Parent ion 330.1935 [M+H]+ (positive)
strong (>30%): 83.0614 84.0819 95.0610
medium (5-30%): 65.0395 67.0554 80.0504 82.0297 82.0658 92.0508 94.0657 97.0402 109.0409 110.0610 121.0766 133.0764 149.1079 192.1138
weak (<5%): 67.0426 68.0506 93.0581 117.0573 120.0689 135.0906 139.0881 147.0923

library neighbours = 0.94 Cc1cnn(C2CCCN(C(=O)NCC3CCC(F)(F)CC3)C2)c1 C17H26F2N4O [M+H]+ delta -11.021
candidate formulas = C12H26F3N5S (+0.4 ppm), C16H28ClN3O2 (-2.4 ppm), C17H23N5O2 (+3.2 ppm), C13H28FNO7 (+3.8 ppm); 25 CHNOPSFCl formulas within 10 ppm
formula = C17H23N5O2
precursor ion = C17H24N5O2+
diagnostic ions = 84.0819 = tetrahydropyridinium (piperidine type)
smiles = Cc1cnn(C2CCCN(C(=O)Nc3c(C)noc3C3CC3)C2)c1
instrument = Bruker timsTOF Pro 2
collision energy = 60 eV
